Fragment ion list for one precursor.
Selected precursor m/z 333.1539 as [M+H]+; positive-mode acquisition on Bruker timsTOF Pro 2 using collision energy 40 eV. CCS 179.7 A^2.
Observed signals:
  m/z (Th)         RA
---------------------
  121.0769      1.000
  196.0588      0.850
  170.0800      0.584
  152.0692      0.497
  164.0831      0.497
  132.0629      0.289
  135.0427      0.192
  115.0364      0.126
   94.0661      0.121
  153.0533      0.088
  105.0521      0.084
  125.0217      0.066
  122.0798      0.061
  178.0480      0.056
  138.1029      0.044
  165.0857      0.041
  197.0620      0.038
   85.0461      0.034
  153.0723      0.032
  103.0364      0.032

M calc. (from [M+H]+): 333.1539 - 1.0073 = 332.1466 Da
Taking C14H19F3N4O2 from the 52 candidates at 10 ppm (+1.8 ppm error, RDBE 6).
Annotated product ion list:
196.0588 C7H9F3NO2+, loss of C7H11N3
170.0800 C6H11F3NO+, loss of C8H9N3O
153.0533 C6H8F3O+, loss of C8H12N4O
152.0692 C6H9F3N+, loss of C8H11N3O2
135.0427 C6H6F3+, loss of C8H14N4O2
132.0629 C6H8F2N+, loss of C8H12FN3O2
115.0364 C3H6F3O+, loss of C11H14N4O
Interpreted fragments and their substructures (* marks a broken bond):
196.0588 *C(=O)N1CCC(O)(C(F)(F)F)CC1
170.0800 *N1CCC(O)(C(F)(F)F)CC1
153.0533 *CCC(O)(CC*)C(F)(F)F
152.0692 *N1CCC(*)(C(F)(F)F)CC1
Best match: n1cc2c([nH]1)CCC(NC(=O)N1CCC(O)(C(F)(F)F)CC1)C2 [C14H19F3N4O2]
